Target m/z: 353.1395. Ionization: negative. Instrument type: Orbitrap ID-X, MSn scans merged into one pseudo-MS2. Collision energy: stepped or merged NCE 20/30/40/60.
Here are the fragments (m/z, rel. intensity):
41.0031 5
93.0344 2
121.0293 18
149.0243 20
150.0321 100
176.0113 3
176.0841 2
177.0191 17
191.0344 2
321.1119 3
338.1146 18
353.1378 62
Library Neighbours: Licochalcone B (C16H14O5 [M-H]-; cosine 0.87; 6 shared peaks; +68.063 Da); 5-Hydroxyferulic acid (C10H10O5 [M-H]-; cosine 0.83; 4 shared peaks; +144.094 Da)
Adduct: [M-H]-
Formula: C21H22O5
Fragments: 150.0321 C8H6O3-, 149.0243 C8H5O3-, 121.0293 C7H5O2-
Class: Phenylpropanoids and polyketides > Linear 1,3-diarylpropanoids > Chalcones and dihydrochalcones
Smiles: COc1c(C=CC(=O)c2ccc(O)c(CC=C(C)C)c2)ccc(O)c1O
Name: Licochalcone D
Reported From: Glycyrrhiza inflata
